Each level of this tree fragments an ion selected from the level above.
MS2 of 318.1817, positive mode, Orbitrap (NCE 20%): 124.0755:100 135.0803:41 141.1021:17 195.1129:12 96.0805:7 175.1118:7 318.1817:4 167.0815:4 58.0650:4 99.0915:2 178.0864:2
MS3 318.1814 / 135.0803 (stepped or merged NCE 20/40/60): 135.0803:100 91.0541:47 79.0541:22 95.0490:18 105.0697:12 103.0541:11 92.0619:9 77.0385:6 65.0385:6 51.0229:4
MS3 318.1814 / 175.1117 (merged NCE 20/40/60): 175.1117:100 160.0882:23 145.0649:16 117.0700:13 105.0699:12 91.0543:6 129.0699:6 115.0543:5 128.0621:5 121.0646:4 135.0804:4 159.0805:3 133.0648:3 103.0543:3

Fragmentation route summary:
C17H24N3O3+, minus C8H13N3O2 gives C9H11O+
- Anyone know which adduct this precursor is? [M+H]+
- Formula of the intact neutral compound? C17H23N3O3
- Which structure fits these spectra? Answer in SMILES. COc1cc(C)cc(CNC(=O)NC2CC(=O)N(C3CC3)C2)c1
